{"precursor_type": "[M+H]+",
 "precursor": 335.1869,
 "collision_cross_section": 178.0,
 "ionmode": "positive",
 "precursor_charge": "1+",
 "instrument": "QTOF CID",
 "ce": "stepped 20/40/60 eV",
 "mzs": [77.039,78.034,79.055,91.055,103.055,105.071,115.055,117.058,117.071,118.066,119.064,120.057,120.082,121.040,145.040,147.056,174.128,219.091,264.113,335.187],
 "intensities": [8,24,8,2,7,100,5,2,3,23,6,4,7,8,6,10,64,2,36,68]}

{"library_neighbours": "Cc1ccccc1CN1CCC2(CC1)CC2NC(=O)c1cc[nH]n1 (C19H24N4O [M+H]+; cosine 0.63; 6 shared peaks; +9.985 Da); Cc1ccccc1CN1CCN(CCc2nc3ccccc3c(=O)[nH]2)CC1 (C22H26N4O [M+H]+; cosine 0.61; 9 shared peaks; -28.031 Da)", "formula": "C20H22N4O", "fragments": "264.113 C16H14N3O+; 174.128 C12H16N+; 147.056 C8H7N2O+; 118.066 C8H8N+; 105.071 C8H9+", "neutral_losses": "C4H9N (pyrrolidine) to 264.113", "diagnostic_ions": "77.039 = phenyl", "smiles": "O=c1cc(NCc2ccccc2CN2CCCC2)nc2ccccn12", "name": "2-[({2-[(pyrrolidin-1-yl)methyl]phenyl}methyl)amino]-4H-pyrido[1,2-a]pyrimidin-4-one"}
